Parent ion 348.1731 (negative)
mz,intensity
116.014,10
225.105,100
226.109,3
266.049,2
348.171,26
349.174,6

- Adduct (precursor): [M-H]-
- Formula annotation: C18H24FN3O3
- What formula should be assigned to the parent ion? C18H23FN3O3-
- Exercise: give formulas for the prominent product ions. 225.105 C11H14FN2O2-; 116.014 C7H2NO-
- Top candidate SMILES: Cc1noc(C)c1C(C)NC(=O)NCc1ccc(OC(C)C)c(F)c1
- MS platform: Bruker timsTOF Pro 2
- CE: stepped 20/60 eV
- CCS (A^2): 187.5
